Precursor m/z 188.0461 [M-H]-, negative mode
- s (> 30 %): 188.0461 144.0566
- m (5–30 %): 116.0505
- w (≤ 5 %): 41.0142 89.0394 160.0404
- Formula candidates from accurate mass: C6H11ClF3N (+0.9 ppm), C9H7N3O2 (-2.4 ppm)
- What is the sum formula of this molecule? C9H7N3O2
- Proposed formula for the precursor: C9H6N3O2-
- Top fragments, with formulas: 144.0566 C8H6N3-, 89.0394 C7H5-
- Translate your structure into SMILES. O=C(O)c1ccc(-c2ncn[nH]2)cc1
- Which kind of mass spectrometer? Orbitrap ID-X
- Collision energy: NCE 20/45/60 merged
